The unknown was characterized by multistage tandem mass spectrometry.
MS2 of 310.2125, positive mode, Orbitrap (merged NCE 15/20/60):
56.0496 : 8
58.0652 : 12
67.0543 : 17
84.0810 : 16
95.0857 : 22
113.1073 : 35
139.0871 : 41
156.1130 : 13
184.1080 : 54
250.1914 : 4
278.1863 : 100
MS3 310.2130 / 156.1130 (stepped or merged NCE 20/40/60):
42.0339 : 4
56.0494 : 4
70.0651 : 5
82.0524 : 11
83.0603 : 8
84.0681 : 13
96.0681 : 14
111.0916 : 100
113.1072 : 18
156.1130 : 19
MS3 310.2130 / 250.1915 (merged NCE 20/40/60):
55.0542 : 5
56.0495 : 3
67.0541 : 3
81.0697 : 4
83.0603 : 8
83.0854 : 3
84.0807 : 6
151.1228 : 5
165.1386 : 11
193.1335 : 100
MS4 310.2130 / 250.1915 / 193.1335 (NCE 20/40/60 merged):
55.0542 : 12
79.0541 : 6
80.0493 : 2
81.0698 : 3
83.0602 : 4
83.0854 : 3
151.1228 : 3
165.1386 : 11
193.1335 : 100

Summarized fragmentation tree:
C16H28N3O3+, minus C9H14O2 gives C7H14N3O+
C16H28N3O3+, minus C2H4O2 gives C14H24N3O+, minus C3H7N gives C11H17N2O+
Precursor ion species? [M+H]+
Which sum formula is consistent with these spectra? C16H27N3O3
Which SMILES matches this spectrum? COC1(CNC(=O)N2CCN(C3CC3)C(=O)C2)CCCCC1
